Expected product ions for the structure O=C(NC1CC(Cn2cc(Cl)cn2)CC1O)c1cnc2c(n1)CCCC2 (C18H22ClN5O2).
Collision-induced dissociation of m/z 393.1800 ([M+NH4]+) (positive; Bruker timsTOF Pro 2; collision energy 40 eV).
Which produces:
BEGIN PEAKS
186.080 : 100 [C8H13ClN3+];
165.069 : 96;
185.076 : 94;
166.072 : 56;
183.059 : 24;
185.069 : 17;
184.066 : 14 [C8H11ClN3+];
149.039 : 13;
255.123 : 10
END PEAKS
CCS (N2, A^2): 204.0
